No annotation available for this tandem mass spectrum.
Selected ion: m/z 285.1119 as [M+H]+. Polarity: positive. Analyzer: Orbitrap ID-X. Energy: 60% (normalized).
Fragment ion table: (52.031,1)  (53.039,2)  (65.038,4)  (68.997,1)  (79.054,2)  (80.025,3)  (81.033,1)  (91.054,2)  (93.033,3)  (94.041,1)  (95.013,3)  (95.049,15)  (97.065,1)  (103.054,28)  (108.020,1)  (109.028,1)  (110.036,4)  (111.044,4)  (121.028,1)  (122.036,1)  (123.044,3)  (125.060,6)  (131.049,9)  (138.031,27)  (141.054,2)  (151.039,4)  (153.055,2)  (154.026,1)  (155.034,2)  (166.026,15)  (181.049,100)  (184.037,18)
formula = C17H16O4
smiles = COc1cc(O)c(C(=O)C=Cc2ccccc2)c(OC)c1
name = Flavokawain b
reported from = Piper methysticum, Piper majusculum, Persicaria ferruginea and 12 more
